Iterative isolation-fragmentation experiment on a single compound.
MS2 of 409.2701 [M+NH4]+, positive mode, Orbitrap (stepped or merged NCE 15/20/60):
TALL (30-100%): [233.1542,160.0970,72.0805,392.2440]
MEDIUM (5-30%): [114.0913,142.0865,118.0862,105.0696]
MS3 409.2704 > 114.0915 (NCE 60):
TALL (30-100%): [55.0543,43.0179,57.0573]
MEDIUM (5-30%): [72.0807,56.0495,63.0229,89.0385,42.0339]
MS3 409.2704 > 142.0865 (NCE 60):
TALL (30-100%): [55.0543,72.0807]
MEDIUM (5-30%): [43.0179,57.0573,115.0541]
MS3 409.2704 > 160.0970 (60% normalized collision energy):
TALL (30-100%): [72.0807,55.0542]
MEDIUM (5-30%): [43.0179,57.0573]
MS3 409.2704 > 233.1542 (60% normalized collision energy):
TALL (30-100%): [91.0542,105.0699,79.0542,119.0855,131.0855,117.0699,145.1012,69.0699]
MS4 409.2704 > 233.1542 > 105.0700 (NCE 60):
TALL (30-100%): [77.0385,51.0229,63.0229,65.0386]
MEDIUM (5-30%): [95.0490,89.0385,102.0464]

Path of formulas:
C22H37N2O5+ -(C16H25NO4)-> C6H12NO+
C22H37N2O5+ -(C15H25NO3)-> C7H12NO2+
C22H37N2O5+ -(C15H23NO2)-> C7H14NO3+
C22H37N2O5+ -(C7H16N2O3)-> C15H21O2+ -(C7H12O2)-> C8H9+
Write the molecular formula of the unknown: C22H33NO5
Proposed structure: CC(=O)NC(C(=O)OC1CCC(C)(C)C2CC=C3C(=O)OCC3C12C)C(C)C
What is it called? Berkedrimane A
Which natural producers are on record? Penicillium solitum
